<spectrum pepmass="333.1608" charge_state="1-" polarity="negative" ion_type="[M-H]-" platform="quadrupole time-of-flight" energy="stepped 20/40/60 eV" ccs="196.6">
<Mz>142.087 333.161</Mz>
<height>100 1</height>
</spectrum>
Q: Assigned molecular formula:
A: C18H23FN2O3
Q: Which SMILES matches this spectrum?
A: CC1CN(C(=O)NC2CCCc3c(F)cccc32)CCC1C(=O)O
